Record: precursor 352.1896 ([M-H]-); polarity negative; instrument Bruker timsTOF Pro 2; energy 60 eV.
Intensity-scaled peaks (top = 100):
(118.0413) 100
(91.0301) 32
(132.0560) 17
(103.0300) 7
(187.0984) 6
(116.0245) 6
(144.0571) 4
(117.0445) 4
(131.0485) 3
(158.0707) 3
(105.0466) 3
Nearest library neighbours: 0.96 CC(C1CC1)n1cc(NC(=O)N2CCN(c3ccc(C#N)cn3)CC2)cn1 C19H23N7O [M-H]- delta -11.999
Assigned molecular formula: C18H23N7O
Fragment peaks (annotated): 132.0560 C7H6N3-; 118.0413 C6H4N3-; 91.0301 C5H3N2-
Structural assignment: CC(C)Cn1cc(NC(=O)N2CCN(c3ccc(C#N)cn3)CC2)cn1
